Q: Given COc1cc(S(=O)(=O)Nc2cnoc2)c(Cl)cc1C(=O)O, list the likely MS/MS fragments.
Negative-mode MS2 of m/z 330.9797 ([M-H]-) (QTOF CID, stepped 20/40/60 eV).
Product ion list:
185.001,100.0% 248.964,79.0% 105.035,34.2% 135.009,24.0% 149.025,19.4%
75.025,13.6% 200.996,7.7% 330.980,6.1% 204.973,4.5% 286.990,4.0%
89.004,3.0% 126.995,2.8% 141.011,2.6% 125.987,2.3%
